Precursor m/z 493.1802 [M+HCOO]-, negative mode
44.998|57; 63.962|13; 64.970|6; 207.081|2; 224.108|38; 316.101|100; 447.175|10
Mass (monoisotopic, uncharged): 448.1821
Chemical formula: C26H28N2O3S
Which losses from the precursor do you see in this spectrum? CH2O2 (formic acid from the adduct) to 447.175
Enter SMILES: O=C(CC(c1ccccc1)c1ccccc1)NCCS(=O)(=O)N1CCc2ccccc2C1
Which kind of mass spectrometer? Orbitrap ID-X
Collision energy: stepped or merged NCE 15/20/60
